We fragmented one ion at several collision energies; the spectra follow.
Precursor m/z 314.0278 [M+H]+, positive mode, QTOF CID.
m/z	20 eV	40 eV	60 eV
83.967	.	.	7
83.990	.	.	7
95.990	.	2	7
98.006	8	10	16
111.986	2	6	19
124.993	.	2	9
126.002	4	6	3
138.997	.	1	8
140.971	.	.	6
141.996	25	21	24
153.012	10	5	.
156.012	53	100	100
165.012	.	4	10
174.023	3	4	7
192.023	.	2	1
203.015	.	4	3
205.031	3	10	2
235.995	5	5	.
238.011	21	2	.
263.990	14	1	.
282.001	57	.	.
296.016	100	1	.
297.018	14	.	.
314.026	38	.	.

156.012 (C6H6NO2S+) becomes the base peak at high energy, while 296.016 (C11H10N3O3S2+) holds that role at low energy.
1. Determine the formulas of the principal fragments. 296.016 C11H10N3O3S2+; 282.001 C10H8N3O3S2+; 263.990 C10H6N3O2S2+; 238.011 C9H8N3OS2+; 156.012 C6H6NO2S+; 153.012 C6H5N2OS+; 141.996 C5H4NO2S+; 111.986 C4H2NOS+
2. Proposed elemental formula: C11H11N3O4S2
3. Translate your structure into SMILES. COCc1nc(C(=O)NCc2nc(C(=O)O)cs2)cs1
4. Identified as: 2-({[2-(methoxymethyl)-1,3-thiazol-4-yl]formamido}methyl)-1,3-thiazole-4-carboxylic acid
